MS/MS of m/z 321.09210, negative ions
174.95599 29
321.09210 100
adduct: [M-H]-
formula: C15H18N2O4S
instrument: Orbitrap ID-X
collision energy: NCE 20%
